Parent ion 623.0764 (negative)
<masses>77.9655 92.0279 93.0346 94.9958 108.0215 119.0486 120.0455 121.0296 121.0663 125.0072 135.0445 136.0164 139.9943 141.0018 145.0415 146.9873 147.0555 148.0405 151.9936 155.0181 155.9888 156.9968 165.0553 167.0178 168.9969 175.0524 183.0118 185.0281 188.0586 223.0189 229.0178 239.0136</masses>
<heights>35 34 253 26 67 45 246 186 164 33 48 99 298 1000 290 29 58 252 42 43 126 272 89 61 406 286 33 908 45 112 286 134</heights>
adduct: [2M-H]-
formula: C12H12N2O6S
smiles: CCOc1ccc(S(=O)(=O)Nc2cnoc2)cc1C(=O)O
instrument: Bruker timsTOF Pro 2
collision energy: 60 eV
ccs: 222.1
